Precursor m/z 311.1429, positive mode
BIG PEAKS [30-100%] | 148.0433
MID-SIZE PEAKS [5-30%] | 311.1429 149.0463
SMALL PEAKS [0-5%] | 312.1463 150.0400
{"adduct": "[M+H]+", "formula": "C15H22N2O3S", "groups": "amide, sulfone, tertiary amine, benzene ring", "smiles": "Cc1cc(C)c(NC(=O)CN2CCS(=O)(=O)CC2)c(C)c1", "instrument": "Bruker timsTOF Pro 2", "collision_energy": "20 eV", "ccs": "177.9"}
